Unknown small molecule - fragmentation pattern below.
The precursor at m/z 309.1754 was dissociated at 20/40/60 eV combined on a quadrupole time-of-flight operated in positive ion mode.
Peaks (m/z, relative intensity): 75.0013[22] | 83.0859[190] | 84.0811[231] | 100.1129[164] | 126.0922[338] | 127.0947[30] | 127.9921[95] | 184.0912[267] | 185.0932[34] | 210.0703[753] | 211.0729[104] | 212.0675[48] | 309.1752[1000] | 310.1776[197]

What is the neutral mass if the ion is [M+H]+? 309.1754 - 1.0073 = 308.1681 Da.
formula_candidates=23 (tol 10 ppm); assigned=C15H24N4OS; error=+3.4 ppm; rdbe=6
Main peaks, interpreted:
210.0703 C9H12N3OS+, loss of C6H13N
184.0912 C8H14N3S+, loss of C7H11NO
126.0922 C7H12NO+, loss of C8H13N3S
84.0811 C5H10N+, loss of C10H15N3OS
83.0859 C6H11+, loss of C9H14N4OS
Observed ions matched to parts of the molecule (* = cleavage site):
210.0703 *C(=O)Nc1nnc(C2CCCCC2)s1
184.0912 *Nc1nnc(C2CCCCC2)s1
126.0922 *C(=O)N1CCCC1(C)C
83.0859 *C1CCCCC1
Note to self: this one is CC1(C)CCCN1C(=O)Nc1nnc(C2CCCCC2)s1, C15H24N4OS.
